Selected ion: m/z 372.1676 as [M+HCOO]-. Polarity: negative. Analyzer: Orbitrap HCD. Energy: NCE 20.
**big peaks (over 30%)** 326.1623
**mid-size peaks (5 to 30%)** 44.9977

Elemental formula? C17H21N5O2. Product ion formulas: 326.1623 C17H20N5O2-. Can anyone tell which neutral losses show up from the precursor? CH2O2 (formic acid from the adduct) to 326.1623. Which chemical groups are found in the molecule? amide; tertiary amine; benzene ring; pyrazole. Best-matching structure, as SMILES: CC(=O)Nc1cccc(NC(=O)CN2Cc3cn[nH]c3C(C)C2)c1. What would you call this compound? N-(3-acetamidophenyl)-2-{7-methyl-2H,4H,5H,6H,7H-pyrazolo[4,3-c]pyridin-5-yl}acetamide.
